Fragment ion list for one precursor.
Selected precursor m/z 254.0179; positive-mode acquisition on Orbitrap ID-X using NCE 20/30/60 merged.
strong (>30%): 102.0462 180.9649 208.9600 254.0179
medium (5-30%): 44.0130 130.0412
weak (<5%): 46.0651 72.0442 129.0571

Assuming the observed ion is [M+H]+, M is 254.0179 - 1.0073 = 253.0106 Da.
Elemental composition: C11H12BrNO, +1.6 ppm, RDBE 6.
Product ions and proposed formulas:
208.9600 C9H6BrO+, loss of dimethylamine or ethylamine (C2H7N)
180.9649 C8H6Br+, loss of C3H7NO
130.0412 C9H6O+, loss of C2H7BrN
102.0462 C8H6+, loss of C3H7BrNO
72.0442 C3H6NO+, loss of C8H7Br
44.0130 CH2NO+, loss of C10H11Br
Which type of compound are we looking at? Cinnamic acids and derivatives / Cinnamic acid amides
Hit: Cinromide, C11H12BrNO, CCNC(=O)C=Cc1cccc(Br)c1
